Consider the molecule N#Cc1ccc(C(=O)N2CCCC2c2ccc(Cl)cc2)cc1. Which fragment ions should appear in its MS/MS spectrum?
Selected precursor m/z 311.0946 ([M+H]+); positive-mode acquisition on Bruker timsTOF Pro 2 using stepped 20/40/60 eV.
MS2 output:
102.035 49 C7H4N+
115.055 11 C9H7+
125.016 18 C7H6Cl+
129.070 27 C10H9+
130.030 100 C8H4NO+
130.078 27 C10H10+
165.047 31 C10H10Cl+
311.095 24 C18H16ClN2O+
